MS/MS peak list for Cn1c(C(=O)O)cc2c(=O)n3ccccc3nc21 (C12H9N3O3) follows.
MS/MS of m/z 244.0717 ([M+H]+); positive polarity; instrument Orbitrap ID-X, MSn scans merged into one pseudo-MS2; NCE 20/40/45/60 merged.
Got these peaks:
51.023 (4) 68.049 (10) 78.034 (13) 79.042 (3) 96.044 (29) 129.045 (4) 131.060 (14) 145.076 (7) 155.060 (3) 156.055 (3) 157.063 (8) 159.055 (3) 170.071 (4) 171.079 (3) 172.087 (90) 185.058 (6) 198.066 (17) 199.074 (27) 200.082 (65) 244.072 (100)
